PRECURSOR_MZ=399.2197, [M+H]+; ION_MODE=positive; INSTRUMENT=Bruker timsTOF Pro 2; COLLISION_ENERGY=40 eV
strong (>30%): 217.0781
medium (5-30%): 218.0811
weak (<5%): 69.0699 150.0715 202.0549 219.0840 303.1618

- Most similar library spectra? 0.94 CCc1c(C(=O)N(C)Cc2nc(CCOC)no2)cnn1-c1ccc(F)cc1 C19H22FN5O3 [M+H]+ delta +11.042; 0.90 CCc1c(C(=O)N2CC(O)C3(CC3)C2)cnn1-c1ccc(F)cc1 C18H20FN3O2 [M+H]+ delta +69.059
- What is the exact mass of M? 398.2118
- Possible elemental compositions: C22H27FN4O2 (+1.6 ppm), C22H35FOS2 (+2.7 ppm), C16H29F3N4O4 (-4.2 ppm), C17H30N6O3S (+6.1 ppm); 71 CHNOPSFCl formulas within 10 ppm
- Determine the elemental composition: C22H27FN4O2
- MS2 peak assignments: 217.0781 C12H10FN2O+; 69.0699 C5H9+
- Please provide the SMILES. CCc1c(C(=O)N2CCN(C(=O)C3CCCC3)CC2)cnn1-c1ccc(F)cc1
